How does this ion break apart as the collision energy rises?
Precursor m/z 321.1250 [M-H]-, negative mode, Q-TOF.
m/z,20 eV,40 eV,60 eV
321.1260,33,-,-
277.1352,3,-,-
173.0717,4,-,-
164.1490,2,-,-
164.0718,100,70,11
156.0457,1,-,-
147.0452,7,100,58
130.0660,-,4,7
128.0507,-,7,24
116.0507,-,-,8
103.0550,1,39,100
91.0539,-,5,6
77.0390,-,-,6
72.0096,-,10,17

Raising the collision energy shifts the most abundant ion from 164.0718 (C9H10NO2-) to 103.0550 (C8H7-).
FRAGMENTS	164.0718 C9H10NO2-, 147.0452 C9H7O2-, 128.0507 C9H6N-, 103.0550 C8H7-, 72.0096 C2H2NO2-
FORMULA	C19H18N2O3
CLASS	Carboxylic acids and derivatives
SMILES	O=C(Cc1c[nH]c2ccccc12)NC(Cc1ccccc1)C(=O)O
NAME	indole-3-acetyl-phenylalanine
